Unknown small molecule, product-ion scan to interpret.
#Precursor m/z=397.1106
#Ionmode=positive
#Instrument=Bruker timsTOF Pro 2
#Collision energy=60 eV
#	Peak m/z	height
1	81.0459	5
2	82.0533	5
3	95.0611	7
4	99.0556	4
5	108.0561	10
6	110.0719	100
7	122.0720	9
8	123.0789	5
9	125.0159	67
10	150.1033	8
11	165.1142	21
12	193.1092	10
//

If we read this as [M+H]+, the neutral should be 397.1106 - 1.0073 = 396.1033 Da.
10 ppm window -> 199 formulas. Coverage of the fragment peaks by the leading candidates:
C20H14F2N4O3 -0.2 ppm, 100%
C17H19Cl2FN6 +0.2 ppm, 100%
C10H12F4N10O3 +0.8 ppm, 100%
C25H17ClN2O +1.0 ppm, 100%
C17H21ClN4O3S +2.6 ppm, 100%
Coverage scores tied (C17H21ClN4O3S, C20H14F2N4O3); formula set to C17H21ClN4O3S (+2.6 ppm, RDBE 9).
Here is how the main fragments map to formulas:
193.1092 C9H13N4O+, loss of C8H9ClO2S
165.1142 C8H13N4+, loss of C9H9ClO3S
150.1033 C8H12N3+, loss of C9H10ClNO3S
125.0159 C7H6Cl+, loss of C10H16N4O3S; chlorobenzyl
122.0720 C6H8N3+, loss of C11H14ClNO3S
110.0719 C5H8N3+, loss of C12H14ClNO3S
108.0561 C5H6N3+, loss of C12H16ClNO3S
95.0611 C5H7N2+, loss of C12H15ClN2O3S
82.0533 C4H6N2+, loss of C13H16ClN2O3S
Fragment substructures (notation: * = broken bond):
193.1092 *N(*)C1CCCN(c2ccnn2C)C1=O
125.0159 *Cc1ccc(Cl)cc1
122.0720 *CCN(*)c1ccnn1C
110.0719 *CN(*)c1ccnn1C
Solution: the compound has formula C17H21ClN4O3S and SMILES CS(=O)(=O)N(Cc1ccc(Cl)cc1)C1CCCN(c2ccnn2C)C1=O.
